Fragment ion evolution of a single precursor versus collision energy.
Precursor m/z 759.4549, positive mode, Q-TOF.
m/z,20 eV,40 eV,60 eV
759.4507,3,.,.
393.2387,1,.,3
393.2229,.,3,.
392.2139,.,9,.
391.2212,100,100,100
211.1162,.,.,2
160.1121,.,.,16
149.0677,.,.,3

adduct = [2M+Na]+
fragments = 391.2212 C20H28N6NaO+; 160.1121 C11H14N+
formula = C20H28N6O
smiles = CN(Cc1ccccc1N1CCCC1)C(=O)c1cn(C2CCNCC2)nn1
name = N-methyl-1-(piperidin-4-yl)-N-{[2-(pyrrolidin-1-yl)phenyl]methyl}-1H-1,2,3-triazole-4-carboxamide
